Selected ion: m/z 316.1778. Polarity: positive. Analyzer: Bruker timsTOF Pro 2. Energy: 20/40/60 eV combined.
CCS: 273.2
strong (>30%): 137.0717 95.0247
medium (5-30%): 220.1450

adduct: [M+H]+
neutral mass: 315.1695
fragments: 220.1450 C12H18N3O+, 137.0717 C7H9N2O+, 95.0247 C4H3N2O+
formula: C16H21N5O2
rdbe: 9
groups: amide, piperidine, pyrazole
smiles: c1nccnc1OC1CCN(C(=O)c2cnn(C(C)C)c2)CC1
